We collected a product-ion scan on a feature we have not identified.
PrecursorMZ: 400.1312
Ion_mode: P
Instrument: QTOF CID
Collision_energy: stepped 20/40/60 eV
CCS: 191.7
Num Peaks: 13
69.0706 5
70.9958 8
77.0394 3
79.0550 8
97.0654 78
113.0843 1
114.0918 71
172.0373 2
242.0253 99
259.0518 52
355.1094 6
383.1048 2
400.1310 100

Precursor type [M+H]+; M(neutral) = 400.1312 - 1.0073 = 399.1239 Da.
10 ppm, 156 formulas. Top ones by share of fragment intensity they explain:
C11H20F2N7O5P +1.9 ppm, 99%
C14H26ClN3O6S +2.1 ppm, 100%
C13H26N3O7PS +2.5 ppm, 100%
C18H20F3N3O2S +2.7 ppm, 100%
Coverage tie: C18H20F3N3O2S and C14H26ClN3O6S. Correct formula C18H20F3N3O2S, mass error +2.7 ppm, RDBE 9.
Consistent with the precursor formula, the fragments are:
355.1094 C17H18F3N2OS+, loss of formamide (or NH3 + CO) (CH3NO)
259.0518 C11H10F3N2S+, loss of C7H11NO2
242.0253 C11H7F3NS+, loss of C7H14N2O2
114.0918 C6H12NO+, loss of C12H9F3N2OS
97.0654 C6H9O+, loss of C12H12F3N3OS
Bond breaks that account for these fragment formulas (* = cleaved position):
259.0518 *NCc1csc(-c2ccc(C(F)(F)F)cc2)n1
242.0253 *Cc1csc(-c2ccc(C(F)(F)F)cc2)n1
114.0918 *C(N)C1CCCCO1
97.0654 *C(*)C1CCCCO1
The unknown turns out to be 2-amino-2-(oxan-2-yl)-N-({2-[4-(trifluoromethyl)phenyl]-1,3-thiazol-4-yl}methyl)acetamide; its formula is C18H20F3N3O2S and its SMILES is NC(C(=O)NCc1csc(-c2ccc(C(F)(F)F)cc2)n1)C1CCCCO1.
